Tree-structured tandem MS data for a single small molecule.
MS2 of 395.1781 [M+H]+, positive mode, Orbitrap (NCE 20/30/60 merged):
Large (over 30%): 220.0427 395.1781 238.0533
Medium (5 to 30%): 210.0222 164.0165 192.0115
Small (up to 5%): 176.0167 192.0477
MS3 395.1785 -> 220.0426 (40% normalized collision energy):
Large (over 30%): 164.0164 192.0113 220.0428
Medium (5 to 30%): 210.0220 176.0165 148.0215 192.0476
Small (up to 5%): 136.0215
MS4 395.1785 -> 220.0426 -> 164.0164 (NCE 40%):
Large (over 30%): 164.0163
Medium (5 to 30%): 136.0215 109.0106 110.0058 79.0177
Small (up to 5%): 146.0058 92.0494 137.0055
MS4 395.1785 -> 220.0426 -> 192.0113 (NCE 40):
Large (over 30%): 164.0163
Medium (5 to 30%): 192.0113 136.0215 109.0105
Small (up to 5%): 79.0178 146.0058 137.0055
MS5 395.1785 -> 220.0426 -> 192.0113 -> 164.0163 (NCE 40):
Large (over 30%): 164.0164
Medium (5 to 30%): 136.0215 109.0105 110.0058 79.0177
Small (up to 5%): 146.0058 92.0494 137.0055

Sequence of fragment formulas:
C23H27N2O2S+ -(C12H17N)-> C11H10NO2S+ -(C3H4O)-> C8H6NOS+
C23H27N2O2S+ -(C12H17N)-> C11H10NO2S+ -(C2H4)-> C9H6NO2S+ -(CO)-> C8H6NOS+
1. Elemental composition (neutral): C23H26N2O2S
2. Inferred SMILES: CCn1ccc2sc(C)c(C(=O)N3CCC(Cc4ccccc4)CC3)c2c1=O
3. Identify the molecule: 3-(4-BENZYLPIPERIDINE-1-CARBONYL)-5-ETHYL-2-METHYL-4H,5H-THIENO[3,2-C]PYRIDIN-4-ONE
